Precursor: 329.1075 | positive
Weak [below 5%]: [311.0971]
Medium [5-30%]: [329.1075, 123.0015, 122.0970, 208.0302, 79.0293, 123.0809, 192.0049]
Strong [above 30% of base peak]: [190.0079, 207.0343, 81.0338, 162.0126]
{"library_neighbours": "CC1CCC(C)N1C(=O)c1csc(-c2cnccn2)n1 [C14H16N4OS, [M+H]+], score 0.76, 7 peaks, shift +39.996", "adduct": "[M+H]+", "formula": "C16H16N4O2S", "fragments": "207.0343 C8H7N4OS+; 190.0079 C8H4N3OS+; 162.0126 C7H4N3S+; 123.0809 C8H11O+; 123.0015 C5H3N2S+; 122.0970 C8H12N+; 81.0338 C5H5O+; 79.0293 C4H3N2+", "groups": "amide; furan; thiazole; pyrimidine", "name": "N-[4-(furan-2-yl)butan-2-yl]-2-(pyrimidin-2-yl)-1,3-thiazole-4-carboxamide", "smiles": "CC(CCc1ccco1)NC(=O)c1csc(-c2ncccn2)n1", "instrument": "Bruker timsTOF Pro 2", "collision_energy": "stepped 20/40/60 eV", "ccs": "174.5"}
